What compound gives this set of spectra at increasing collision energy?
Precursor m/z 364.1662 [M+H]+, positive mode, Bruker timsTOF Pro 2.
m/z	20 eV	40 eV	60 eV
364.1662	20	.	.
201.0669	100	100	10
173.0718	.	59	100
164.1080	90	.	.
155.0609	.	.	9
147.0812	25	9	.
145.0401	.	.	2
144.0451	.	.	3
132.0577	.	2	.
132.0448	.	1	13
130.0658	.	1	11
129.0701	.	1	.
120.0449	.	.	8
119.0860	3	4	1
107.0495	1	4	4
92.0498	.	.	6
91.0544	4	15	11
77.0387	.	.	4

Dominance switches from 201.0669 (C11H9N2O2+) to 173.0718 (C10H9N2O+) across the collision energy range.
fragments: 201.0669 C11H9N2O2+, 173.0718 C10H9N2O+, 164.1080 C10H14NO+, 147.0812 C10H11O+, 130.0658 C9H8N+, 91.0544 C7H7+
formula: C21H21N3O3
smiles: c12ccccc1nc(CCC(=O)N1CC(COc3ccccc3)C1)[nH]c2=O
